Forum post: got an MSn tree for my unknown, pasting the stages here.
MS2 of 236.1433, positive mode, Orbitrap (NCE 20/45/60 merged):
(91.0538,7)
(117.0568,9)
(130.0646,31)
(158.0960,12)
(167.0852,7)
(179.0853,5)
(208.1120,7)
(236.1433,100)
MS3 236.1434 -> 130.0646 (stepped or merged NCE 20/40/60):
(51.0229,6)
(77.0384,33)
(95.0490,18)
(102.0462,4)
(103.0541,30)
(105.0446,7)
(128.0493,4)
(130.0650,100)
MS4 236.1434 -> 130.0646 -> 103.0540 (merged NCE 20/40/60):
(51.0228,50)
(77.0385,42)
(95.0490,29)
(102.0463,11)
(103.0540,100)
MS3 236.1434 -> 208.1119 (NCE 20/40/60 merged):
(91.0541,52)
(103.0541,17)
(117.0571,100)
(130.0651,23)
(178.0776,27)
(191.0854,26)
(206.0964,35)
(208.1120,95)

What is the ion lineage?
C17H18N+ -(C8H10)-> C9H8N+ -(CHN)-> C8H7+
C17H18N+ -(C2H4)-> C15H14N+
{"adduct": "[M+H-H2O]+", "formula": "C17H19NO", "smiles": "c1ccc(C(O)(c2ccccc2)C2CCCN2)cc1"}
